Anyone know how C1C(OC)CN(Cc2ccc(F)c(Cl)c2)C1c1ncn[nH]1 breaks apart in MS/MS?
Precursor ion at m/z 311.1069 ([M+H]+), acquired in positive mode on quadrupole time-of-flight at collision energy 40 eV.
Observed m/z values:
# HIGH, > 30 %
143.0066 [C7H5ClF+]
# MID, 5–30 %
135.0673,242.0742 [C12H14ClFNO+]
# LOW, ≤ 5 %
210.0483 [C11H10ClFN+]
CCS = 167.7
